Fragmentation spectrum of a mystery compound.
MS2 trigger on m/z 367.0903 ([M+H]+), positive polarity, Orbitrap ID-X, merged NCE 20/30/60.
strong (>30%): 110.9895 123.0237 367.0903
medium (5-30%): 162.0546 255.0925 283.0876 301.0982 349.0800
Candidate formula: C20H15FN2O2S. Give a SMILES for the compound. O=C(Nc1ccc2c(c1)N(C(=O)c1cccs1)CC2)c1ccc(F)cc1.
